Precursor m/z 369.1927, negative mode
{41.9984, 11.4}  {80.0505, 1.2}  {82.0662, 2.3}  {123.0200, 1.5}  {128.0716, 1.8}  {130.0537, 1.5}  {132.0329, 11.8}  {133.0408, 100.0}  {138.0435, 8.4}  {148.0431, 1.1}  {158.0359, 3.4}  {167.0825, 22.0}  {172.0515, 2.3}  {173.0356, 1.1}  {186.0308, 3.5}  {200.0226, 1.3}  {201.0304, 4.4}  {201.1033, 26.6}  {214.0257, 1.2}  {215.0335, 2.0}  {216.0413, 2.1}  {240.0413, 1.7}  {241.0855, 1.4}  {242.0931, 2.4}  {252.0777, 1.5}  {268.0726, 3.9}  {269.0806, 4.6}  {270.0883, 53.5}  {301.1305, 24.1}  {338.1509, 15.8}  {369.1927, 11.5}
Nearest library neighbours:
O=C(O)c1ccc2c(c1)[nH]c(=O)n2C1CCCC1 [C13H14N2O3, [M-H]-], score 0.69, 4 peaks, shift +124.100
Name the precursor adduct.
[M-H]-
Determine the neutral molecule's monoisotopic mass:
370.2005
Possible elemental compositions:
C18H28F2N4S (-0.8 ppm), C20H26N4O3 (-1.4 ppm), C13H31FN6OS2 (+4.0 ppm); 27 CHNOPSFCl formulas within 5 ppm
What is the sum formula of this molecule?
C20H26N4O3
Which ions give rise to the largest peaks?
270.0883 C14H12N3O3-, 201.1033 C12H13N2O-, 133.0408 C7H5N2O-
Rings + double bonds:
10
Identify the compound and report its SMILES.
CNC(=O)C1CCCCN1C(=O)c1ccc2c(c1)[nH]c(=O)n2C1CCCC1
Which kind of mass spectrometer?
Orbitrap ID-X, MSn scans merged into one pseudo-MS2
CE:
merged NCE 20/40/45/60
